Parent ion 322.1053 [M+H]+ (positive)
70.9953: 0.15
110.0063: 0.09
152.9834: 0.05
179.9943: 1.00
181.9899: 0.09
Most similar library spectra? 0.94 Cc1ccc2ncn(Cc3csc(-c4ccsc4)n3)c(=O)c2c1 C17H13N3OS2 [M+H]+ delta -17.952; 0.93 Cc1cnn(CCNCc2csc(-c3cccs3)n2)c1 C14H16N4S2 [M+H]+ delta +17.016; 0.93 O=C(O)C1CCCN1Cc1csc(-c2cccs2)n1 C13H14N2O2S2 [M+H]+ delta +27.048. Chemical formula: C15H19N3OS2. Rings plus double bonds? 8. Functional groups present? amide; tertiary amine; thiophene; thiazole. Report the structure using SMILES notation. NC(=O)CN(Cc1csc(-c2cccs2)n1)C1CCCC1. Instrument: Bruker timsTOF Pro 2. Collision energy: 40 eV. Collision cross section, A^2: 173.2.
